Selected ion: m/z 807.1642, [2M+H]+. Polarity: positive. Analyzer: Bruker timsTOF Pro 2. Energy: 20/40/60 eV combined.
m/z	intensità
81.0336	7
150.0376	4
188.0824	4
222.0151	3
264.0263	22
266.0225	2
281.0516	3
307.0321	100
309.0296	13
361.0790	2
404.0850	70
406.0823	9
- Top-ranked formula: C17H17N5O3S2
- Assigned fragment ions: 81.0336 C5H5O+
- Moieties: amide, imide, aniline nitrogen, urea, thioether, benzene ring, furan
- Top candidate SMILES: Cc1ccc(Nc2nnc(SCC(=O)NC(=O)NCc3ccco3)s2)cc1
